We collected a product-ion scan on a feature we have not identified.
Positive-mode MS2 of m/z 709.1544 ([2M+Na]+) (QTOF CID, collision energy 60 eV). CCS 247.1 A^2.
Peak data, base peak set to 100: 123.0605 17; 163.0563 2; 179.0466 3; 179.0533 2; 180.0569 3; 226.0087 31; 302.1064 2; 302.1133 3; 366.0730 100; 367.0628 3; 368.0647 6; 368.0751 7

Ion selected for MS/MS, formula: C28H36F2N6NaO4S4+. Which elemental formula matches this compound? C14H18FN3O2S2. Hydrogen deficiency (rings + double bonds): 7. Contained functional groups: sulfonamide, benzene ring, aryl fluoride. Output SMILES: Cc1ccc(CS(=O)(=O)Nc2nnc(C(C)(C)C)s2)c(F)c1. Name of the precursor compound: N-(5-tert-butyl-1,3,4-thiadiazol-2-yl)-1-(2-fluoro-4-methylphenyl)methanesulfonamide.
